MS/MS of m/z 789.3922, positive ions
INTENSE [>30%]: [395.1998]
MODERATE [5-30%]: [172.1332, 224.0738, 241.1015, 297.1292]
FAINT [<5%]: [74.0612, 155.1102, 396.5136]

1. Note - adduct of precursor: [2M+H]+
2. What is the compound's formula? C20H30N2O4S
3. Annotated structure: CC(NC1CCOC2(CCOCC2)C1)c1cccc(N2CCCS2(=O)=O)c1
4. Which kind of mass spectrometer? Bruker timsTOF Pro 2
5. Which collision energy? 40 eV
6. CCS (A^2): 272.3
